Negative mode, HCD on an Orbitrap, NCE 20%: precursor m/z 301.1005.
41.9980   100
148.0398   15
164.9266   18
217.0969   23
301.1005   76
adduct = [M-H]-
candidate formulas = C9H21ClFN4O2P (+1.0 ppm), C17H19O3P (+2.0 ppm), C10H23ClN2O4S (+3.5 ppm), C16H18N2O2S (-3.7 ppm), C9H23N2O5PS (+4.1 ppm); 24 CHNOPSFCl formulas within 5 ppm
formula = C16H18N2O2S
fragments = 217.0969 C12H13N2O2-, 41.9980 CNO-
smiles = CCc1ccc(C(=O)NCCNC(=O)c2cccs2)cc1
